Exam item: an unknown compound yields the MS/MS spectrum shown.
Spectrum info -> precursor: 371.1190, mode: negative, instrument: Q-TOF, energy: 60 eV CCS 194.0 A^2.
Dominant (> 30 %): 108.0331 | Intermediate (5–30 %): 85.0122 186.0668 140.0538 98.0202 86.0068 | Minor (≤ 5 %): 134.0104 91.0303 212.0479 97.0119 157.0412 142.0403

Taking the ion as [M-H]-, the neutral mass is 371.1190 + 1.0073 = 372.1263 Da.
10 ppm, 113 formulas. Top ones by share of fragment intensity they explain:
C11H20N10OS2 -0.1 ppm, 100%
C15H21FN4O4S -1.3 ppm, 100%
C18H20N4O3S +1.8 ppm, 100%
C13H15F3N8O2 -2.0 ppm, 100%
The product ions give C18H20N4O3S and C11H20N10OS2 the same support; formula: C18H20N4O3S (+1.8 ppm, RDBE 11).
Proposed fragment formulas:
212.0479 C11H6N3O2-, loss of C7H13NOS
186.0668 C10H8N3O-, loss of C8H11NO2S
140.0538 C7H10NS-, loss of C11H9N3O3
134.0104 C6H2N2O2-, loss of C12H17N2OS
108.0331 C5H4N2O-, loss of C13H15N2O2S
98.0202 C5H6S-, loss of C13H13N4O3
97.0119 C5H5S-, loss of C13H14N4O3
91.0303 C5H3N2-, loss of C13H16N2O3S
85.0122 C4H5S-, loss of C14H14N4O3
The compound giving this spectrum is 9-oxo-N-[6-(pyridin-3-yloxy)pyridin-3-yl]-9lambda4-thia-3-azabicyclo[4.2.1]nonane-3-carboxamide, C18H20N4O3S, SMILES O=C(Nc1ccc(Oc2cccnc2)nc1)N1CCC2CCC(C1)S2=O.
